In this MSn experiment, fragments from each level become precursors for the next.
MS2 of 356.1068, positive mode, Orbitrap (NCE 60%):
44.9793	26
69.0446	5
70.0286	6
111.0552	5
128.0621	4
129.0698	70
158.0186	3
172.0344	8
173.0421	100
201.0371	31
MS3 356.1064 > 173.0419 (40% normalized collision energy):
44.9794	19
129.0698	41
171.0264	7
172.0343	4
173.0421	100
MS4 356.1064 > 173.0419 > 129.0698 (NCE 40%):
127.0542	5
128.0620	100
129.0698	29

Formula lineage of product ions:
C18H18N3O3S+ -(C7H9N3O3)-> C11H9S+ -(CS)-> C10H9+
Adduct	[M+H]+
Formula	C18H17N3O3S
Smiles	Cc1ccc(-c2ccsc2C(=O)N2CCN3C(=O)NC(=O)C3C2)cc1
